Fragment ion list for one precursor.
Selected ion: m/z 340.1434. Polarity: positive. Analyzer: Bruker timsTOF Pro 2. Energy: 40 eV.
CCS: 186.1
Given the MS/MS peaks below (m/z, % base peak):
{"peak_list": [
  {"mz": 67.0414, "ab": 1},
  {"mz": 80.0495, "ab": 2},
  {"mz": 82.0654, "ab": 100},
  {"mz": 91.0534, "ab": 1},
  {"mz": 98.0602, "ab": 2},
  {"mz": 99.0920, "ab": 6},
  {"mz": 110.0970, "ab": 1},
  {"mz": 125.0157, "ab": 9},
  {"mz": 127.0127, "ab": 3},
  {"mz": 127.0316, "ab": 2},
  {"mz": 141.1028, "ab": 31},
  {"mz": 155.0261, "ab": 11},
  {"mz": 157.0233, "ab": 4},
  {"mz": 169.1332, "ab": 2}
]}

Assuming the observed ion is [M+H]+, M is 340.1434 - 1.0073 = 339.1361 Da.
Mass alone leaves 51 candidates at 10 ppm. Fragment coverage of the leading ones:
C12H23F2N5S2 -0.5 ppm, 100%
C14H21N5O3S -1.1 ppm, 100%
C11H19F2N5O5 +2.1 ppm, 100%
C16H22ClN3O3 +3.4 ppm, 100%
No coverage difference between C16H22ClN3O3 and C12H23F2N5S2 was observed; formula = C16H22ClN3O3 (+3.4 ppm, RDBE 7).
Main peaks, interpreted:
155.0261 C8H8ClO+, loss of C8H15N3O2
141.1028 C7H13N2O+, loss of C9H10ClNO2
125.0157 C7H6Cl+, loss of C9H17N3O3; chlorobenzyl
99.0920 C5H11N2+, loss of C11H12ClNO3
82.0654 C5H8N+, loss of C11H15ClN2O3
Result: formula C16H22ClN3O3, SMILES COc1ccc(Cl)cc1CNC(=O)CN1CCC(NC(C)=O)C1
